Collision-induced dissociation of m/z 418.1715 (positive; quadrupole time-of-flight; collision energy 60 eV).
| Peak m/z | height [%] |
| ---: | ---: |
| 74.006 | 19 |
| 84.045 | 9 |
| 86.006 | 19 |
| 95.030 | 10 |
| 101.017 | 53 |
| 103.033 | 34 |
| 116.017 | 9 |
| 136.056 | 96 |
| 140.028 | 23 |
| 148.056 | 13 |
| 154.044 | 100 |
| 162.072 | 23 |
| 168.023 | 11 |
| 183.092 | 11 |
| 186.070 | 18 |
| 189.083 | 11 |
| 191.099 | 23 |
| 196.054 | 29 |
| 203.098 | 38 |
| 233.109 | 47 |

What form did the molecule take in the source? [M+H]+. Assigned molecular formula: C20H24FN5O2S. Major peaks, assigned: 233.109 C13H14FN2O+, 203.098 C12H12FN2+, 196.054 C8H10N3OS+, 191.099 C11H12FN2+, 154.044 C6H8N3S+, 140.028 C5H6N3S+, 103.033 C3H7N2S+, 101.017 C3H5N2S+. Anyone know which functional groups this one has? methoxy; benzene ring; morpholine; pyrazole; aryl fluoride. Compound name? 3-[1-(2-fluorophenyl)-3,5-dimethyl-1H-pyrazol-4-yl]-4-[3-(2-methoxyethyl)-1,2,4-thiadiazol-5-yl]morpholine. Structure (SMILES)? Cc1nn(-c2ccccc2F)c(C)c1C1COCCN1c1nc(CCOC)ns1.
